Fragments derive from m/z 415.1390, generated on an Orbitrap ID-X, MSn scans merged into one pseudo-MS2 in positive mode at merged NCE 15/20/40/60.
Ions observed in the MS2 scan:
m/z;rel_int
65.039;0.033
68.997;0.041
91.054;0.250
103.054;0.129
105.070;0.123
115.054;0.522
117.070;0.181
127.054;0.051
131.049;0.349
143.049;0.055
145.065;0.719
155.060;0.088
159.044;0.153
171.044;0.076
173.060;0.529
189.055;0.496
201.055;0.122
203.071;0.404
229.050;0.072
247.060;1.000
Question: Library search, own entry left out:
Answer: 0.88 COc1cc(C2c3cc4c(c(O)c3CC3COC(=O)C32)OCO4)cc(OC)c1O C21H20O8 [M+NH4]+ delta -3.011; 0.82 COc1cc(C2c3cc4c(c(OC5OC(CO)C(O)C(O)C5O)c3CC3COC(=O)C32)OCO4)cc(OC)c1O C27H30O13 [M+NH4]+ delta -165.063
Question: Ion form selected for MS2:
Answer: [M+H]+
Question: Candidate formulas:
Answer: C22H22O8 (+0.6 ppm), C15H23Cl2F3N6 (+0.9 ppm), C21H20F2N4OS (-2.1 ppm), C16H31O6PS2 (+4.2 ppm); 100 CHNOPSFCl formulas within 5 ppm
Question: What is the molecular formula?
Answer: C22H22O8
Question: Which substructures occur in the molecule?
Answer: lactone, phenol, methoxy, benzene ring
Question: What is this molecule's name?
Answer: beta-Peltatin
Question: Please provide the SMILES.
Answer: COc1cc(C2c3cc4c(c(O)c3CC3COC(=O)C32)OCO4)cc(OC)c1OC
Question: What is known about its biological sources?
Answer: Podophyllum peltatum, Sinopodophyllum hexandrum, Linum flavum and others
